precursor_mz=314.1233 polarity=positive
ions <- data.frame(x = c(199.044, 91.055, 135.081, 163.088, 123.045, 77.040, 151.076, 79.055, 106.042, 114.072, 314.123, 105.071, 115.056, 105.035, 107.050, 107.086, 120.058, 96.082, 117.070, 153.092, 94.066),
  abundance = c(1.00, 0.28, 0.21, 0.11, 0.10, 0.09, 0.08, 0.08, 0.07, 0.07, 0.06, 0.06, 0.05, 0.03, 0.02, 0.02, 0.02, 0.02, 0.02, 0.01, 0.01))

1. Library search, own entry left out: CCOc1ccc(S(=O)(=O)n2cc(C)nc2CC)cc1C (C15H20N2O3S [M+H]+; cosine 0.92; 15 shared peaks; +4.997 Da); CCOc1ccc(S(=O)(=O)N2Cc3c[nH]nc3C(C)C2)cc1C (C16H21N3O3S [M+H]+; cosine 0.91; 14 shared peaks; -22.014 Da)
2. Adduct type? [M+H]+
3. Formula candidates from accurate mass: C13H14F3N5O (+3.1 ppm), C15H23NO2S2 (-3.2 ppm), C15H20FNO3S (+3.9 ppm), C14H23Cl2F2N (-4.9 ppm); 37 CHNOPSFCl formulas within 10 ppm
4. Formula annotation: C15H20FNO3S
5. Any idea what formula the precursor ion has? C15H21FNO3S+
6. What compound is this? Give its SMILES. O(CC)c1ccc(S(=O)(=O)N2CC3C(CF)C3C2)cc1C
7. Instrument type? Bruker timsTOF Pro 2
8. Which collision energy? stepped 20/40/60 eV
